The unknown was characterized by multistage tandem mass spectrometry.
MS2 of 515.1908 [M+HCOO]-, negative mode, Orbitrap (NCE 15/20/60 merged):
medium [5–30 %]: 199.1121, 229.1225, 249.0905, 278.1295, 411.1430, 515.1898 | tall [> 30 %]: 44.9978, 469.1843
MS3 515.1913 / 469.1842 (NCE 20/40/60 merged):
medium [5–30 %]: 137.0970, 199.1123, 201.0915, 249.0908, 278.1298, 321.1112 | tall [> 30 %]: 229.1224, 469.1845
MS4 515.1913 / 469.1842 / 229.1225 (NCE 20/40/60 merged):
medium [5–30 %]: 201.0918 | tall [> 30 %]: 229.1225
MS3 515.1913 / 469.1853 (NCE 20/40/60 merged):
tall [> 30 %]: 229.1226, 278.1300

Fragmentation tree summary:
C27H31O10-, minus CH2O2 gives C26H29O8-, minus C11H12O6 gives C15H17O2-
- Formula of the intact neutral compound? C26H30O8
- Putative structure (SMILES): c1(C2OC(=O)C3OC34C2(C)CCC2C35COC(=O)CC3OC(C)(C)C5CC(=O)C24C)ccoc1
- What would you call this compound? Limonin
- Which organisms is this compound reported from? Citrus reticulata, Citrus medica and 29 more
